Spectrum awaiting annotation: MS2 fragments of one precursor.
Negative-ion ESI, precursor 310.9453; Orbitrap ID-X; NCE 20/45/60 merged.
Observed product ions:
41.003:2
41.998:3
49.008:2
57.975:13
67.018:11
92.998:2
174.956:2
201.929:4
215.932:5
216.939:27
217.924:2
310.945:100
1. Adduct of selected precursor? [M-H]-
2. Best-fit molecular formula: C12H6Cl2N2O2S
3. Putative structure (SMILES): O=C(Nc1nc2c(Cl)ccc(Cl)c2s1)c1ccco1
